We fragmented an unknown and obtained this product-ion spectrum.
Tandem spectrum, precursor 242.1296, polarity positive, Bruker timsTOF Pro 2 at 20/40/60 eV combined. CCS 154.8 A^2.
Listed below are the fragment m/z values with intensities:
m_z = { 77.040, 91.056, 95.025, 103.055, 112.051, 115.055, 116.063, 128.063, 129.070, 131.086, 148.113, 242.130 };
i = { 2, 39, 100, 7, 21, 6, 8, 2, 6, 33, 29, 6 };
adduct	[M+H]+
formula	C14H15N3O
smiles	c1cc(C(=O)NCC2(c3ccccc3)CC2)n[nH]1
name	N-[(1-phenylcyclopropyl)methyl]-1H-pyrazole-3-carboxamide
